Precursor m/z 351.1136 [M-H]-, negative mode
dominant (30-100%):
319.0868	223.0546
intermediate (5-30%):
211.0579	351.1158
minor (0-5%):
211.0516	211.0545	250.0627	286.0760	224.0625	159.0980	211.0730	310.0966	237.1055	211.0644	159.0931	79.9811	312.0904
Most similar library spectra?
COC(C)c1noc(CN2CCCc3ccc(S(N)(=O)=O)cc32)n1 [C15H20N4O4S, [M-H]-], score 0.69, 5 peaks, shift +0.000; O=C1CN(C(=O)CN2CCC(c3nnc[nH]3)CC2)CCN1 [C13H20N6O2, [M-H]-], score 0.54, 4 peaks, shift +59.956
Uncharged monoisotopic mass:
352.1205
Formula:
C15H20N4O4S
Major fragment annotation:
319.0868 C14H15N4O3S-; 223.0546 C10H11N2O2S-; 211.0516 C12H7N2O2-
Report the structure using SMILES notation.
COCCc1noc(CN2CCCc3ccc(S(N)(=O)=O)cc32)n1
Instrument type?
Bruker timsTOF Pro 2
Which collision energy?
20 eV
CCS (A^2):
181.5
